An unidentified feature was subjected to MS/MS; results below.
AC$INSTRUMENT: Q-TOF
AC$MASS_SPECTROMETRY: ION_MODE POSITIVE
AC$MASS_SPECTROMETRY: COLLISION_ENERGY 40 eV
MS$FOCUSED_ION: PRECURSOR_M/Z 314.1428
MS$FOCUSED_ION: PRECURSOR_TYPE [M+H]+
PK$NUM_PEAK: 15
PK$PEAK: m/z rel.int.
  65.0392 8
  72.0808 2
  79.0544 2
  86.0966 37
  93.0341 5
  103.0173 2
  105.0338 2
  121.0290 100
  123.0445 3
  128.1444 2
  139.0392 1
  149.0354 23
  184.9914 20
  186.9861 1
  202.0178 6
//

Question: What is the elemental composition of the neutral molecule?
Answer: C15H23NO4S
Question: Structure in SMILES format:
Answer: C(C(C)C)N(CC(C)C)S(=O)(=O)c1ccc(C(=O)O)cc1
Question: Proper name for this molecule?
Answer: 4-[bis(2-methylpropyl)sulfamoyl]benzoic acid
